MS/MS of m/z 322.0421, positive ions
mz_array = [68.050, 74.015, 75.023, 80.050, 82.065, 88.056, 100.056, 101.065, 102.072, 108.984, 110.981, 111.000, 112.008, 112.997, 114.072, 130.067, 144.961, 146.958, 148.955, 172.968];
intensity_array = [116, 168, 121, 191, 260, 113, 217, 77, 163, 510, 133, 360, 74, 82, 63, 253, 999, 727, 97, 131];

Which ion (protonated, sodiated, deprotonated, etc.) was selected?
[M+H]+
Candidate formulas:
C9H9F2N5O4S (+1.5 ppm), C14H6F3N3O3 (-4.1 ppm), C8H14ClF2N3O4S (-4.2 ppm), C13H14Cl2FNO3 (+4.2 ppm), C10H10F2N3O5P (+6.9 ppm); 84 CHNOPSFCl formulas within 10 ppm
Which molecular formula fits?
C13H14Cl2FNO3
What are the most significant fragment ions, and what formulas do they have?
130.067 C6H9FNO+, 111.000 C6H4Cl+, 108.984 C6H2Cl+, 102.072 C5H9FN+, 100.056 C5H7FN+, 82.065 C5H8N+, 80.050 C5H6N+, 74.015 C6H2+
What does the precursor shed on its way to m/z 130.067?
C7H6Cl2O2
Identity:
2-(3,4-dichlorophenoxy)-1-[(2S,4S)-4-fluoro-2-(hydroxymethyl)pyrrolidin-1-yl]ethan-1-one
Propose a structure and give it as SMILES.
O=C(COc1ccc(Cl)c(Cl)c1)N1CC(F)CC1CO
Instrument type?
Bruker timsTOF Pro 2
Which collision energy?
60 eV
CCS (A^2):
171.0
